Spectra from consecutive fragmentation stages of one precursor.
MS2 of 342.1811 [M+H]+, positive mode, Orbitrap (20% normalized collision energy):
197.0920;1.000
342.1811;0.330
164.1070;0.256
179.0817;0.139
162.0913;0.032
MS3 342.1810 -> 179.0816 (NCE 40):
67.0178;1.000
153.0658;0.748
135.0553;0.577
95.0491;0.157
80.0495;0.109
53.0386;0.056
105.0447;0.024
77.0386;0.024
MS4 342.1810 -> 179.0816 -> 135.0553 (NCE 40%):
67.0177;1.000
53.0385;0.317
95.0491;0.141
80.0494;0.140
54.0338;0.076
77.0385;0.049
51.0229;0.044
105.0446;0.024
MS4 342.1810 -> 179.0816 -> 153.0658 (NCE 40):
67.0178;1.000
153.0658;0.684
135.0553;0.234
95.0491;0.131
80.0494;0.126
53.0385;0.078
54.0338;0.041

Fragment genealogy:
C19H24N3O3+ -(C10H13NO)-> C9H11N2O2+ -(C2H4O)-> C7H7N2O+
C19H24N3O3+ -(C10H13NO)-> C9H11N2O2+ -(C2H2)-> C7H9N2O2+
Q: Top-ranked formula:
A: C19H23N3O3
Q: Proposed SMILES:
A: COc1ccc2c(c1)CCCN2C(=O)c1n[nH]c2c1CC(C)OC2C
